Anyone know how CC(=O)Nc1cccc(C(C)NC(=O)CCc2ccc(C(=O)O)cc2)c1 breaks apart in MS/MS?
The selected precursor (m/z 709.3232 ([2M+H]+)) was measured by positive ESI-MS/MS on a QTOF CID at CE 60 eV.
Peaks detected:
-----
m_z=120.080 | i=7
m_z=162.093 | i=26
m_z=236.107 | i=2
m_z=278.116 | i=3
m_z=295.145 | i=100
-----
Ion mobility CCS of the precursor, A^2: 249.7
